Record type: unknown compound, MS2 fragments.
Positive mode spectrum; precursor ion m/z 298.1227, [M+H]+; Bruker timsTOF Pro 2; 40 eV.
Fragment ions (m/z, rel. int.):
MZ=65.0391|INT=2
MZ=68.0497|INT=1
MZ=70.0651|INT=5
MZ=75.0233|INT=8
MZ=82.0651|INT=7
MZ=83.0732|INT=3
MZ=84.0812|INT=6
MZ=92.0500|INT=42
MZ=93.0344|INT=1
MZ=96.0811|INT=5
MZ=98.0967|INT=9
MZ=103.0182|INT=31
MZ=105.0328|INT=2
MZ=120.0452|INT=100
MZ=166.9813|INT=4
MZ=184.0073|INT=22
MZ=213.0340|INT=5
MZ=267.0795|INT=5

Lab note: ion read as [M+H]+, so M = 298.1227 - 1.0073 = 297.1154 Da.
We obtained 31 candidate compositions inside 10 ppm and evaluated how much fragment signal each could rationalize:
C21H15NO +0.2 ppm, 90%
C13H17ClFN5 -0.8 ppm, 100%
C11H13F2N7O +1.5 ppm, 98%
C13H19N3O3S +2.4 ppm, 100%
C11H16FN7S -6.0 ppm, 100%
Fragment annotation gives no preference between C13H19N3O3S and C13H17ClFN5; C13H19N3O3S is the formula (+2.4 ppm, RDBE 6).
Sub-formulas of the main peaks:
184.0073 C7H6NO3S+, loss of C6H14N2
120.0452 C7H6NO+, loss of C6H14N2O2S
103.0182 C7H3O+, loss of C6H17N3O2S
98.0967 C6H12N+, loss of C7H8N2O3S
92.0500 C6H6N+, loss of C7H14N2O3S
Structure: CNCC1CCCN1S(=O)(=O)c1cccc(C(N)=O)c1 (C13H19N3O3S).
Can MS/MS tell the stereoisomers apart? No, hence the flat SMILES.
